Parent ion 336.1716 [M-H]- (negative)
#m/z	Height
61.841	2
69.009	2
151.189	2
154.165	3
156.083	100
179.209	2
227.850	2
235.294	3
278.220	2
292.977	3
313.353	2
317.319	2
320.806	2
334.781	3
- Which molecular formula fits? C20H23N3O2
- What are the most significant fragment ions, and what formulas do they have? 156.083 C11H10N-
- Best-matching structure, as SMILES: CC(C)(C)c1ccc2[nH]c(C(=O)NC(CO)c3cccnc3)cc2c1
- MS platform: Bruker timsTOF Pro 2
- Which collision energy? 60 eV
- Collision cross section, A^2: 202.4
